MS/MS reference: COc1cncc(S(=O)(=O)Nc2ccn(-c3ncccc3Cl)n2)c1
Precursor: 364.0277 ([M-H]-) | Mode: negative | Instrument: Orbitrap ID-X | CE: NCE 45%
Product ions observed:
x = [172.0069,108.0450,78.0344,193.0280,93.0215,109.0165,157.0514,349.0032]
I = [100,83,23,20,18,11,11,10]
